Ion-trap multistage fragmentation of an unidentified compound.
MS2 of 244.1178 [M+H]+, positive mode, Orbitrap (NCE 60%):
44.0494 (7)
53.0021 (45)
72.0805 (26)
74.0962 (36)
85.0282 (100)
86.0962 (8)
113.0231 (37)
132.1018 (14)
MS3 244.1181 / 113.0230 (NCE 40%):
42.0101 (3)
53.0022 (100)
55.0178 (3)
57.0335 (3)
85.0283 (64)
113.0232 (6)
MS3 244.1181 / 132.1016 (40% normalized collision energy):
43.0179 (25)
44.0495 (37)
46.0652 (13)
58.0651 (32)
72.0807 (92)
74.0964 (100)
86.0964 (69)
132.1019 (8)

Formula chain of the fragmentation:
C11H18NO5+, minus C6H13NO2 gives C5H5O3+
C11H18NO5+, minus C5H4O3 gives C6H14NO2+
Suggest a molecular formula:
C11H17NO5
Please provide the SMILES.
CCN(CC)C(=O)COC(=O)C=CC(=O)OC
So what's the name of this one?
Tepilamide
